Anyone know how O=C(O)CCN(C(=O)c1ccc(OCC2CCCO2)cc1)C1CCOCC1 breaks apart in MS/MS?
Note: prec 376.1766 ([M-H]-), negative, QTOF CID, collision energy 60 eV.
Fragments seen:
INTERMEDIATE: 174.0557 [C10H8NO2-], 106.0429 [C7H6O-], 177.0914 [C11H13O2-], 160.0401 [C9H6NO2-], 218.0820 [C12H12NO3-] | DOMINANT: 92.0270 [C6H4O-], 120.0209 [C7H4O2-]
